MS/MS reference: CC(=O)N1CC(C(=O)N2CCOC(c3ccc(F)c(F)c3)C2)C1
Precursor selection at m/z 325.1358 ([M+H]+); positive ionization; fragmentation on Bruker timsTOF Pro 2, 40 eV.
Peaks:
m/z 70.0286 = 225 = C3H4NO+; 99.0443 = 357 = C5H7O2+; 127.0359 = 411 = C7H5F2+; 141.0513 = 377 = C8H7F2+; 153.0510 = 152 = C9H7F2+; 154.0469 = 258 = C8H6F2N+; 165.0515 = 169 = C10H7F2+; 182.0781 = 1000 = C10H10F2N+; 200.0885 = 734 = C10H12F2NO+; 212.0883 = 707 = C11H12F2NO+; 254.0989 = 152 = C13H14F2NO2+; 284.1089 = 177.
CCS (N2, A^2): 170.7
